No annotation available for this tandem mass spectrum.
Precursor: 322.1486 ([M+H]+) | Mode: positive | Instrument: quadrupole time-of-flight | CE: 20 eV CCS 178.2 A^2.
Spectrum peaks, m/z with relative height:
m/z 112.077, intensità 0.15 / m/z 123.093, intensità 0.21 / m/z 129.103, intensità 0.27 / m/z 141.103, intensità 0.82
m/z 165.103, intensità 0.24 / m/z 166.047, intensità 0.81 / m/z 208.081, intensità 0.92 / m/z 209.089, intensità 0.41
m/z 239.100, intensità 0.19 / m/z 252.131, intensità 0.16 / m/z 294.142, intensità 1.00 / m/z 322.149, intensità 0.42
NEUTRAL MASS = 321.1401
FORMULA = C15H17F2N5O
RDBE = 9
SMILES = CC(=O)N1CCN(Cc2cn(-c3c(F)cccc3F)nn2)CC1
